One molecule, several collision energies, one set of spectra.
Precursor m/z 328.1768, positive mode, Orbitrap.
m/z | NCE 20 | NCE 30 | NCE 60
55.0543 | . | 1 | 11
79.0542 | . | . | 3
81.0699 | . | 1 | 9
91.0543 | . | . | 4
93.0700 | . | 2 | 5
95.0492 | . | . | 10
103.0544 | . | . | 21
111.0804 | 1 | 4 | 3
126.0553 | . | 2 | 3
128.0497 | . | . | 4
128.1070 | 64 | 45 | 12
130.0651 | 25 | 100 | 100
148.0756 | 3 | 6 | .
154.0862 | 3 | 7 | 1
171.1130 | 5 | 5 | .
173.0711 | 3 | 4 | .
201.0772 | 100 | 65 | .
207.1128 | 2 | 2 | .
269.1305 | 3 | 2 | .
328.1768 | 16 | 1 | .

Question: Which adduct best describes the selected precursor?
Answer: [M+H]+
Question: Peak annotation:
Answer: 201.0772 C10H9N4O+; 128.1070 C7H14NO+; 95.0492 C6H7O+; 55.0543 C4H7+
Question: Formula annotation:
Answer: C17H21N5O2
Question: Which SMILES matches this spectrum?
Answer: O=C(NCc1cn(-c2ccccc2)nn1)N1CCC2(CCOC2)C1
